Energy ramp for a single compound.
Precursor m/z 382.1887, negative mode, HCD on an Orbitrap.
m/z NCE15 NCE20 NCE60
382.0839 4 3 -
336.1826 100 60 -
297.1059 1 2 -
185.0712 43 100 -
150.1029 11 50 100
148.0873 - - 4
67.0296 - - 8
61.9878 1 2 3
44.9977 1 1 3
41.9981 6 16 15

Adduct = [M+HCOO]-
Fragments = 336.1826 C19H22N5O-; 185.0712 C11H9N2O-; 41.9981 CNO-
Formula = C19H23N5O
Smiles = O=C(NCCc1c[nH]c2ccccc12)N1CCCCC1c1ncc[nH]1
